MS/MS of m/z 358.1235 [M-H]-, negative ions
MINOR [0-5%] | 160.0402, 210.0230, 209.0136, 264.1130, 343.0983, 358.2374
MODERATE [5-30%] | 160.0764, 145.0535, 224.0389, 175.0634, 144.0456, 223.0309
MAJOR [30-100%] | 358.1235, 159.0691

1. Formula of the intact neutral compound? C18H21N3O3S
2. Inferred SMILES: CN(C)c1ccccc1NS(=O)(=O)c1ccc2c(c1)C(C)(C)C(=O)N2
3. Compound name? N-[2-(dimethylamino)phenyl]-3,3-dimethyl-2-oxo-2,3-dihydro-1H-indole-5-sulfonamide
4. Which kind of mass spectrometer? Bruker timsTOF Pro 2
5. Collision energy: 20/40/60 eV combined
6. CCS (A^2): 185.2
